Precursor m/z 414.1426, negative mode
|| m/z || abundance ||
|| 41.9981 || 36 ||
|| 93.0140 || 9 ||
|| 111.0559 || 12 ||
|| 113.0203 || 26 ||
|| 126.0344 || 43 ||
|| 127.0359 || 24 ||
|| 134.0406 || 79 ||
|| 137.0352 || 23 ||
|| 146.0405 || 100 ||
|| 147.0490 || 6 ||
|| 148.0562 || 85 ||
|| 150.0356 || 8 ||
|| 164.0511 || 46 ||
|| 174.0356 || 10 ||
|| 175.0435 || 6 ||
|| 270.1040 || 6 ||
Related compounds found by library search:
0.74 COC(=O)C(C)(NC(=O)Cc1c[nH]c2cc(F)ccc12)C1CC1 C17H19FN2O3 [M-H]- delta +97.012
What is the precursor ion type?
[M-H]-
Candidate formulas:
C22H20F3N3O2 (-2.1 ppm), C23H24F2NO2P (-3.4 ppm), C15H20F3N9S (-3.8 ppm), C20H28ClFNO3P (+4.7 ppm); 76 CHNOPSFCl formulas within 5 ppm
Formula:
C22H20F3N3O2
Precursor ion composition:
C22H19F3N3O2-
Notable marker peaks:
41.9981 = cyanate
Predicted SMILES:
O=C(Cc1c[nH]c2ccc(F)cc12)NC1CCCN(Cc2ccc(F)cc2F)C1=O
Instrument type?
Orbitrap ID-X
Energy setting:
60% (normalized)
